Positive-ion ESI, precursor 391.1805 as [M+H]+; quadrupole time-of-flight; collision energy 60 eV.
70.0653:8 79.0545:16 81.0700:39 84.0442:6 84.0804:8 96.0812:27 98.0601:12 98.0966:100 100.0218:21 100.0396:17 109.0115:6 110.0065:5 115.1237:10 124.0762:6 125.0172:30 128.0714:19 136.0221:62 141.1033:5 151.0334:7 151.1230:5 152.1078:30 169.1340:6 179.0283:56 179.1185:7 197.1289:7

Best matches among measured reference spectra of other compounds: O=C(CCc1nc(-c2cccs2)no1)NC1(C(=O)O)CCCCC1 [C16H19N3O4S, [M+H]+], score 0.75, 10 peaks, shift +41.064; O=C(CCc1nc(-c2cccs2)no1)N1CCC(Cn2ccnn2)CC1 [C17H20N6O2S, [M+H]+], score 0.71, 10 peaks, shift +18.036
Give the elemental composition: C19H26N4O3S
2D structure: CCCC(=O)NCC1CCCN(C(=O)CCc2nc(-c3ccsc3)no2)C1
